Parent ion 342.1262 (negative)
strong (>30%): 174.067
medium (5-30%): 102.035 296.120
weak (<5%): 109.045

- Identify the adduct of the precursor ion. [M+HCOO]-
- Top-ranked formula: C17H16FN3O
- Assign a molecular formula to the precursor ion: C18H17FN3O3-
- State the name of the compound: 1-[(4-cyanophenyl)methyl]-3-[2-(3-fluorophenyl)ethyl]urea
- Molecular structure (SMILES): N#Cc1ccc(CNC(=O)NCCc2cccc(F)c2)cc1
- Instrument: Bruker timsTOF Pro 2
- Energy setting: stepped 20/40/60 eV
- CCS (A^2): 195.6
